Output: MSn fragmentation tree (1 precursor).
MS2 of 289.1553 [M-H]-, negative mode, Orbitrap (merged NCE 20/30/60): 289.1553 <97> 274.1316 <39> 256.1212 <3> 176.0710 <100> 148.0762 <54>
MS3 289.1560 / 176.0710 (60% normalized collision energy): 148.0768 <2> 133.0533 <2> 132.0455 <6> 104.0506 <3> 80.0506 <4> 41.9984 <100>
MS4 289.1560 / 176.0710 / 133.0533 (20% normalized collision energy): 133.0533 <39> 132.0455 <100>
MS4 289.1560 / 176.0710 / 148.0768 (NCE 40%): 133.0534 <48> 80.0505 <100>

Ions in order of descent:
C16H21N2O3-, minus C6H11NO gives C10H10NO2-, minus C2H3O gives C8H7NO-
C16H21N2O3-, minus C6H11NO gives C10H10NO2-, minus CO gives C9H10NO-
Q: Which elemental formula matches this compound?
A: C16H22N2O3
Q: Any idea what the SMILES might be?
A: COc1cc(C)c(NC(=O)C2CCCC(=O)N2)c(C)c1C
